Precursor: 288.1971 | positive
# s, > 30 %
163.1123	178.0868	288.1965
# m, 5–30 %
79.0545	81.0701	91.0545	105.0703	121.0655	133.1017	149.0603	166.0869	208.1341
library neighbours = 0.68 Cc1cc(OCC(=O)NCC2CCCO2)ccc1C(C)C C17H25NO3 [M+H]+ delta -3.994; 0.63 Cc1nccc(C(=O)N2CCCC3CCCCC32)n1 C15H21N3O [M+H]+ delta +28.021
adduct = [M+H-H2O]+
candidate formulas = C11H27N7OS (+2.0 ppm), C18H27NO3 (+4.2 ppm), C13H28ClN5O (+7.0 ppm), C15H29ClFN3 (-9.9 ppm); 11 CHNOPSFCl formulas within 10 ppm
formula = C18H27NO3
smiles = Cc1ccc(C(C)C)cc1OCC(=O)NCCC1(CO)CC1
name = N-{2-[1-(hydroxymethyl)cyclopropyl]ethyl}-2-[2-methyl-5-(propan-2-yl)phenoxy]acetamide
instrument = Bruker timsTOF Pro 2
collision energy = 20/40/60 eV combined
ccs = 181.4
